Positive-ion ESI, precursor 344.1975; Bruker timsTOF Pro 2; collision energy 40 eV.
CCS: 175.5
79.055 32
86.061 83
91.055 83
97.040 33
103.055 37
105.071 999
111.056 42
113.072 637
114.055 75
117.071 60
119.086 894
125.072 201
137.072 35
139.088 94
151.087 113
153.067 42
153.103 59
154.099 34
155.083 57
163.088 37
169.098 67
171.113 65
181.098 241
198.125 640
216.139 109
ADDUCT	[M+H]+
CANDIDATE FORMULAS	C11H27ClFN7O2 (+1.0 ppm), C19H25N3O3 (+1.8 ppm), C12H30N3O6P (+8.7 ppm); 40 CHNOPSFCl formulas within 10 ppm
FORMULA	C19H25N3O3
PRECURSOR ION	C19H26N3O3+
FRAGMENTS	198.125 C9H16N3O2+; 119.086 C9H11+; 105.071 C8H9+
GROUPS	amide, benzene ring, pyrazole
SMILES	CCn1cc(OC2COCC2NC(=O)CCc2ccccc2C)cn1
